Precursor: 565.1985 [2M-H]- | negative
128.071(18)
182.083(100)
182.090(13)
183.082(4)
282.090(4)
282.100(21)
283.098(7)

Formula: C11H16F3NO4
Rdbe: 3
Smiles: O=C(O)C1CCN(C(=O)CCOCC(F)(F)F)CC1
Instrument: Bruker timsTOF Pro 2
Collision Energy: 40 eV
Ccs: 238.2
